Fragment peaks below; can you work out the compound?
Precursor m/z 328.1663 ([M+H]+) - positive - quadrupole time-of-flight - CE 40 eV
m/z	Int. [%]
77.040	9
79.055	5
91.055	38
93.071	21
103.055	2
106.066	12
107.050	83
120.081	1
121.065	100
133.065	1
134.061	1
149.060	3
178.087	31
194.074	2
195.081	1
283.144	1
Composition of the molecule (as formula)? C18H21N3O3. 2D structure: CNC(=O)COc1cccc(CNC(C(N)=O)c2ccccc2)c1.
